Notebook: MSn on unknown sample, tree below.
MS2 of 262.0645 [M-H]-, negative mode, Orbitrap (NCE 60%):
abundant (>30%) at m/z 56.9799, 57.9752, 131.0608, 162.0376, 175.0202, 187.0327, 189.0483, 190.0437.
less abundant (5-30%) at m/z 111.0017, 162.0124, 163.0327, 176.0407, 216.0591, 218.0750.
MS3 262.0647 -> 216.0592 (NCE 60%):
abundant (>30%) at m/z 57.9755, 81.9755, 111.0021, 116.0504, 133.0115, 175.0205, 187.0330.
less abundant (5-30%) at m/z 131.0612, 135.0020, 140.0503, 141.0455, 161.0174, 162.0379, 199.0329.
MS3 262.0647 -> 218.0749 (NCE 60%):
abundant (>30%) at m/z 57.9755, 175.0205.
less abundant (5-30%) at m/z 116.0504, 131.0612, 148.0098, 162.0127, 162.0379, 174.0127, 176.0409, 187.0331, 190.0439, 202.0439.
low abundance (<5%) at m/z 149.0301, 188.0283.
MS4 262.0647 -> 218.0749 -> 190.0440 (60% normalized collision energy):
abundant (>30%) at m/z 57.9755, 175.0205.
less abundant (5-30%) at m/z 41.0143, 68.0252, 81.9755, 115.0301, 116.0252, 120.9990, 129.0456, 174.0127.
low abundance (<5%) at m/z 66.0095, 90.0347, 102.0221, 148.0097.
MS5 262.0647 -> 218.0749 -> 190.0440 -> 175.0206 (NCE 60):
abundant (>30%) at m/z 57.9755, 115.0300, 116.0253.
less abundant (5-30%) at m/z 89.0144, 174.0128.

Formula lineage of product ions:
C12H12N3O2S- -(CH2O2)-> C11H10N3S-
C12H12N3O2S- -(CO2)-> C11H12N3S- -(C2H4)-> C9H8N3S- -(CH3)-> C8H5N3S-
Formula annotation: C12H13N3O2S. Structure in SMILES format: O=C(O)CNc1ncnc2sc3c(c12)CCCC3.
